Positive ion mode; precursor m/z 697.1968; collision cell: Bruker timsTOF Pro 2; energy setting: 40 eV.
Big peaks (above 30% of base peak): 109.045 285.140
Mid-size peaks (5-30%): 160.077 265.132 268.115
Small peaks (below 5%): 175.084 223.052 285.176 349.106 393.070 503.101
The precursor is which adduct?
[2M+H]+
Formula:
C17H17FN2O3S
Give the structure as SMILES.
O=C1Cc2ccccc2N1CCNS(=O)(=O)Cc1ccc(F)cc1
